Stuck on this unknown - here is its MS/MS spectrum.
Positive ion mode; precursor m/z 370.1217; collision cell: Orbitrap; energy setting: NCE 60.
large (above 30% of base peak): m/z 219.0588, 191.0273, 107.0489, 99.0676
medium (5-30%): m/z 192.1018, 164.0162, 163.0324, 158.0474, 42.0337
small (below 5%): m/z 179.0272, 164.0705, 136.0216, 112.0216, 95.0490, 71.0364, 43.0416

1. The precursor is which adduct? [M+H]+
2. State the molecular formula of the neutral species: C19H19N3O3S
3. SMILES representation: O=C(COc1ccccc1)NCCCn1nc(-c2cccs2)ccc1=O
